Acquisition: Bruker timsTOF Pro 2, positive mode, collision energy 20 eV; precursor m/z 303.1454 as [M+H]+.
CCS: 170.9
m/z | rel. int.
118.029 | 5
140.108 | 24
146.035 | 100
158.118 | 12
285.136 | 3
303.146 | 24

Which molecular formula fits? C15H18N4O3. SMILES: c1cc2[nH]nnc2cc1C(=O)N1CCCCC1CCC(=O)O.
